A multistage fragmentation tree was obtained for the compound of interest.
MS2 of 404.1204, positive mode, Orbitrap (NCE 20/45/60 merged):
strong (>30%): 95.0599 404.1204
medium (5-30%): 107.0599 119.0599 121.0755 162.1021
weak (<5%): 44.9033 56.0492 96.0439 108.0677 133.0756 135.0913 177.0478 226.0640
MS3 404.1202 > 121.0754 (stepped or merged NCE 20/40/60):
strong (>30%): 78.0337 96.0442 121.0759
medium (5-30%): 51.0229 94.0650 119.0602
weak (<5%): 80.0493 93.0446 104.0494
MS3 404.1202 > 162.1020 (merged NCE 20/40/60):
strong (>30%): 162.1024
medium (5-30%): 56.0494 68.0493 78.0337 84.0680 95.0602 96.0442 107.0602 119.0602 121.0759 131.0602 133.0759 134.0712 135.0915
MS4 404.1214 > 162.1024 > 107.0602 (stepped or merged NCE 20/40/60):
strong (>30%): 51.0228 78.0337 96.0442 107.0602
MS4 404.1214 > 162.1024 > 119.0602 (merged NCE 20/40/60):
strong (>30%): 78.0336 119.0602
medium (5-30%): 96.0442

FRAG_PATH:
C18H22N5O2S2+ -(C11H13N3O2S2)-> C7H9N2+
C18H22N5O2S2+ -(C9H10N2O2S2)-> C9H12N3+ -(C3H5N)-> C6H7N2+
C18H22N5O2S2+ -(C9H10N2O2S2)-> C9H12N3+ -(C2H5N)-> C7H7N2+
adduct	[M+H]+
formula	C18H21N5O2S2
smiles	CCn1nccc1-c1csc(S(=O)(=O)N2CCN(c3ccccn3)CC2)c1
name	1-{[4-(1-ETHYL-1H-PYRAZOL-5-YL)THIOPHEN-2-YL]SULFONYL}-4-(PYRIDIN-2-YL)PIPERAZINE
